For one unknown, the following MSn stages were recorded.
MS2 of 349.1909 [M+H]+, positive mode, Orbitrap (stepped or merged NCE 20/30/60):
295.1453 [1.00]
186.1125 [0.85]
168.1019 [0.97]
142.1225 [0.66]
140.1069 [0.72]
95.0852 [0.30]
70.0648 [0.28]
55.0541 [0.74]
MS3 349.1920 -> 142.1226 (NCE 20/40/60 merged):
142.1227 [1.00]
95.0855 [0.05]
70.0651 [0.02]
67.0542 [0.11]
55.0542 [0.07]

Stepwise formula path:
C19H26FN2O3+ -(C11H10FNO2)-> C8H16NO+
formula	C19H25FN2O3
smiles	O=C(Nc1cc(F)ccc1OCC1CC1)N1CCC(C2CCOC2)C1
